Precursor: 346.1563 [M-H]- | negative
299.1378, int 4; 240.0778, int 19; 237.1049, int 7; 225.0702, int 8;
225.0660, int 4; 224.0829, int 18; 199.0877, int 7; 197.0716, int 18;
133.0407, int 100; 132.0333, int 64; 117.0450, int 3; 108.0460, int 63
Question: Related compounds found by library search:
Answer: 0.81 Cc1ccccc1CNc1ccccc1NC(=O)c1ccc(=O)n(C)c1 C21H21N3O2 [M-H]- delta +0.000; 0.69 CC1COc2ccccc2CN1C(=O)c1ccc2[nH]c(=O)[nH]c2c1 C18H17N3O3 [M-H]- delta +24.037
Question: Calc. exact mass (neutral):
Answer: 347.1634
Question: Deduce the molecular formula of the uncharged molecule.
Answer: C21H21N3O2
Question: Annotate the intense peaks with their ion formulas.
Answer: 240.0778 C13H10N3O2-, 224.0829 C13H10N3O-, 133.0407 C7H5N2O-, 132.0333 C7H4N2O-, 108.0460 C6H6NO-
Question: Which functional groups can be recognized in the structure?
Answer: amide, aniline nitrogen, benzene ring, pyridine
Question: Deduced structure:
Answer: Cc1ccccc1CNc1ccccc1NC(=O)c1c[nH]c(=O)cc1C
Question: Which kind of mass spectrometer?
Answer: Bruker timsTOF Pro 2
Question: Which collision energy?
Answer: 40 eV
Question: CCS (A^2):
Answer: 188.8
